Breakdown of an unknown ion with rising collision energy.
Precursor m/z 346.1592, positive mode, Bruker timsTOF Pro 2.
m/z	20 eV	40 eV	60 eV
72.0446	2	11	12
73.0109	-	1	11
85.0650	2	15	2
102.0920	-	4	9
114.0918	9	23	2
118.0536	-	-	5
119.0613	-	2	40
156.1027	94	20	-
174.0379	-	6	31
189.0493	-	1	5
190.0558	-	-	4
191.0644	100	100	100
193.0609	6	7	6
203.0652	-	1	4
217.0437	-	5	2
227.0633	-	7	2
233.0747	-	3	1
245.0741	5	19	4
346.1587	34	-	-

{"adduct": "[M+H]+", "fragments": "245.0741 C13H13N2OS+; 191.0644 C10H11N2S+; 174.0379 C10H8NS+; 156.1027 C8H14NO2+; 114.0918 C6H12NO+; 85.0650 C5H9O+; 72.0446 C3H6NO+", "formula": "C18H23N3O2S", "smiles": "Cc1csc(-c2cccc(NC(=O)CCNC(=O)C(C)(C)C)c2)n1"}
